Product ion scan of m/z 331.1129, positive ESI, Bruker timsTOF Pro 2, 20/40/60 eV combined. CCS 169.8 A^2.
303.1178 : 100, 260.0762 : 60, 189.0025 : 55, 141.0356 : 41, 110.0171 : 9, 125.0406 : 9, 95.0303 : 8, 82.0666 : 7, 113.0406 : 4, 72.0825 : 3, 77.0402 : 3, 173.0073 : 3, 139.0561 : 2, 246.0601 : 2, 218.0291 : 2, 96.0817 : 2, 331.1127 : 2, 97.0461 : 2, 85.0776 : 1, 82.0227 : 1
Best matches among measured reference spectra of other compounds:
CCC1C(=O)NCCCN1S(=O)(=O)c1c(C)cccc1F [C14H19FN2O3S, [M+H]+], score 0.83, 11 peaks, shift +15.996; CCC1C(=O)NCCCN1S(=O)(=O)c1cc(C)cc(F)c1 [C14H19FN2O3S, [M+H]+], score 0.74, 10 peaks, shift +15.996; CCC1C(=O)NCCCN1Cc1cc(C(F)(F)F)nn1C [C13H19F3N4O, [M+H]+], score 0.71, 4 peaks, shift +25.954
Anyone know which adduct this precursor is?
[M+H]+
Give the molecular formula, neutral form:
C14H19FN2O4S
Write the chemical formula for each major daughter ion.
303.1178 C13H20FN2O3S+; 260.0762 C11H15FNO3S+; 189.0025 C7H6FO3S+; 125.0406 C7H6FO+; 110.0171 C6H3FO+
Molecular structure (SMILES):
N1(S(=O)(=O)c2ccc(OC)cc2F)CCCNC(=O)C1CC
